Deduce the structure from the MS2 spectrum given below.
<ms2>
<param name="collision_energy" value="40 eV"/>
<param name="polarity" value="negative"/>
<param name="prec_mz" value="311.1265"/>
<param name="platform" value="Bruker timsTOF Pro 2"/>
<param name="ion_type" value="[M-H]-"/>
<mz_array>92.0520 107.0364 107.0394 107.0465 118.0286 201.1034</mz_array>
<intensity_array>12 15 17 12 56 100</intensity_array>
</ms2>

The [M-H]- assignment implies a neutral mass of 311.1265 + 1.0073 = 312.1338 Da.
formula_candidates=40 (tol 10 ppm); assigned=C15H16N6O2; error=+1.0 ppm; rdbe=11
Observed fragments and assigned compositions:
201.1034 C12H13N2O-, loss of C3H2N4O
118.0286 C7H4NO-, loss of C8H11N5O
92.0520 C6H6N-, loss of C9H9N5O2
Matched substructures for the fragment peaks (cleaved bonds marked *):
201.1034 *N1CCC(c2nc3ccccc3o2)CC1
118.0286 *c1nc2ccccc2o1
Assigned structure O=C(Cn1cnnn1)N1CCC(c2nc3ccccc3o2)CC1; molecular formula C15H16N6O2.
